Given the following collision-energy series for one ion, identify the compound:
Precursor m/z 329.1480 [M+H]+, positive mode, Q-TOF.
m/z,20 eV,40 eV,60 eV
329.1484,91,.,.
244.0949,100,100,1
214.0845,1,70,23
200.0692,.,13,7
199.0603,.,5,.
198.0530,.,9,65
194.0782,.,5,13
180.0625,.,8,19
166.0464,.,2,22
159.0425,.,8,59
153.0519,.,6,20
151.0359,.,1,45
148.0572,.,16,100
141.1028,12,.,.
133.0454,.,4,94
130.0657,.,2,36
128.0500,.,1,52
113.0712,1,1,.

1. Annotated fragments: 244.0949 C12H13F3NO+, 214.0845 C11H11F3N+, 200.0692 C10H9F3N+, 198.0530 C10H7F3N+, 180.0625 C10H8F2N+, 166.0464 C9H6F2N+, 159.0425 C8H6F3+, 151.0359 C9H5F2+
2. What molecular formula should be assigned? C16H19F3N2O2
3. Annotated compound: N-cyclopropyl-2-{2-[2-(trifluoromethyl)phenyl]morpholin-4-yl}acetamide
4. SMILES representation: O=C(CN1CCOC(c2ccccc2C(F)(F)F)C1)NC1CC1
